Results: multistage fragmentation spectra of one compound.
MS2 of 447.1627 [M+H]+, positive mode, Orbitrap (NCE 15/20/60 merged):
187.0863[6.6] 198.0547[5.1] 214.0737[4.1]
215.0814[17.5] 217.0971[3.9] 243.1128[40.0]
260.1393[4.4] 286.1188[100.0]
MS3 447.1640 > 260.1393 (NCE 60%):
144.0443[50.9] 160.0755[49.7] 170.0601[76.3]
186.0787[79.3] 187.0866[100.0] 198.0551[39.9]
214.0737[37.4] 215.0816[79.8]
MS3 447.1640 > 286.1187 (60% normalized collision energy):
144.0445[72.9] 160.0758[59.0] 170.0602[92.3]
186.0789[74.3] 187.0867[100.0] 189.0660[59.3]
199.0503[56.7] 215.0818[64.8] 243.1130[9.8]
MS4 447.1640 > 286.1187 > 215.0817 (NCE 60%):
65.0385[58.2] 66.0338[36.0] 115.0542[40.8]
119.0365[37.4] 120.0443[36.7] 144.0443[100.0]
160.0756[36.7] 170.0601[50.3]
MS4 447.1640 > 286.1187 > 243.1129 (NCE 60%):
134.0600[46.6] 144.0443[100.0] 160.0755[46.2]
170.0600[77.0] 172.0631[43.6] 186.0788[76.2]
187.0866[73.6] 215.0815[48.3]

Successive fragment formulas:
C22H22F3N4O3+ -(C8H4F3NO)-> C14H18N3O2+
C22H22F3N4O3+ -(C7H6F3N)-> C15H16N3O3+ -(C3H5NO)-> C12H11N2O2+
C22H22F3N4O3+ -(C7H6F3N)-> C15H16N3O3+ -(CHNO)-> C14H15N2O2+
FORMULA: C22H21F3N4O3
SMILES: CCOc1ccc(-c2ccc(=O)n(CCNC(=O)Nc3ccc(C(F)(F)F)cc3)n2)cc1
